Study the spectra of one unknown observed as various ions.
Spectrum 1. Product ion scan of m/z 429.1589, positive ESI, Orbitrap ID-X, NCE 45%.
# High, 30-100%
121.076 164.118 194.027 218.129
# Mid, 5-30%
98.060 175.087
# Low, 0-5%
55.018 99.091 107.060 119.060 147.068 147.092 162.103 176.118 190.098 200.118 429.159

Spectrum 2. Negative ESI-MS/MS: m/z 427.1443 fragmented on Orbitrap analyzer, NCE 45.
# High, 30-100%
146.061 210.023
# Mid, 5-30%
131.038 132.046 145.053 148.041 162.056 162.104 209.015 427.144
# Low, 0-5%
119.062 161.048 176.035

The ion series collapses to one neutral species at 428.1516 from 429.1589 as [M+H]+; 428.1516 from 427.1443 as [M-H]-.
Question: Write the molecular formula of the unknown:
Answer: C21H24N4O4S
Question: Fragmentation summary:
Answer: from the [M+H]+ precursor, 218.129 C12H16N3O+; 194.027 C9H8NO2S+; 164.118 C9H14N3+; 121.076 C7H9N2+; 98.060 C5H8NO+
Question: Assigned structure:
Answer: CN1C(=O)Cc2cc(S(=O)(=O)CCC(=O)N3CCN(c4ccccn4)CC3)ccc21
Question: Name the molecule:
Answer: 1-METHYL-5-{3-OXO-3-[4-(PYRIDIN-2-YL)PIPERAZIN-1-YL]PROPANESULFONYL}-2,3-DIHYDRO-1H-INDOL-2-ONE
